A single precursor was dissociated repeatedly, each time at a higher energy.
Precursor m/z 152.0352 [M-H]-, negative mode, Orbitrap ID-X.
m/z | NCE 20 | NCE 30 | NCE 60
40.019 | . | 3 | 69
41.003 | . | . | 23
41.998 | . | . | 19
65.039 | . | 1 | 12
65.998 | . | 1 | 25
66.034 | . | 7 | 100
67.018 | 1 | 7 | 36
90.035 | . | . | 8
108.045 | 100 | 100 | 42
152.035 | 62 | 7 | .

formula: C7H7NO3
class: Benzenoids > Benzene and substituted derivatives > Benzoic acids and derivatives
name: 4-Aminosalicylic acid
smiles: Oc1cc(N)ccc1C(=O)O
